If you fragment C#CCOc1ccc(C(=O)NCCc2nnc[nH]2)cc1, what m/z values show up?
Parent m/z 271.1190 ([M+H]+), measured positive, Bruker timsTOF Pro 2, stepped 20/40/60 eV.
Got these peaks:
high (over 30%): 121.029 [C7H5O2+] 159.045 [C10H7O2+]
mid (5 to 30%): 77.039 [C6H5+] 93.034 [C6H5O+] 103.055 [C8H7+] 131.050 [C9H7O+] 271.120 [C14H15N4O2+]
low (up to 5%): 92.026 [C4H2N3+] 96.056 [C4H6N3+] 102.047 [C8H6+] 253.109 [C14H13N4O+]
